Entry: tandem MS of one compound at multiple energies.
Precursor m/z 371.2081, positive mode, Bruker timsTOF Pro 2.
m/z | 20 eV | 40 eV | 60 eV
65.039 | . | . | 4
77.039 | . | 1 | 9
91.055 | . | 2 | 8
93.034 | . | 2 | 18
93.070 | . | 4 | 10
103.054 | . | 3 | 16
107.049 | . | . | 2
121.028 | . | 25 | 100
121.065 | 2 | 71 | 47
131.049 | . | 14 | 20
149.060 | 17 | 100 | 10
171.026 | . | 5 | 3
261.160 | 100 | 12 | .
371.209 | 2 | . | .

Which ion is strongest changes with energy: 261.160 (C15H21N2O2+) at the low end, 121.028 (C7H5O2+) at the high end.
Identify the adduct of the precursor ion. [M+H]+
Fragment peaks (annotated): 261.160 C15H21N2O2+; 149.060 C9H9O2+; 131.049 C9H7O+; 121.065 C8H9O+; 121.028 C7H5O2+; 103.054 C8H7+; 93.034 C6H5O+
Empirical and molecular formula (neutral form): C20H26N4O3
Proposed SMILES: CCOc1ccccc1C(=O)N1CCN(C(C)c2nc(C3CC3)no2)CC1
Name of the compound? 1-[1-(3-cyclopropyl-1,2,4-oxadiazol-5-yl)ethyl]-4-(2-ethoxybenzoyl)piperazine
